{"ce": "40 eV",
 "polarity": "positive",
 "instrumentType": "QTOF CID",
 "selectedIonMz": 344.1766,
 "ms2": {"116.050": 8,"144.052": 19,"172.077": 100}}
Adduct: [M+H]+. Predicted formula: C22H21N3O. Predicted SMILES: O=C(c1cn(CC)c2ccccc12)N(Cc1ccc(C#N)cc1)C1CC1.
